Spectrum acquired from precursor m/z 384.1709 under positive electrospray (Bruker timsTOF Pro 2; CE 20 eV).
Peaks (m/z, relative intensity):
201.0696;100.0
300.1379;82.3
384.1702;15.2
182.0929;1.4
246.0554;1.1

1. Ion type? [M+H]+
2. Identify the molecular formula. C16H25N5O4S
3. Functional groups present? methoxy, sulfonamide, pyrrolidine, pyrazole
4. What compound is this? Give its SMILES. N1(S(=O)(=O)c2c(CC)nn(C)c2CC)CC(OC)CC1c1nc(C)no1
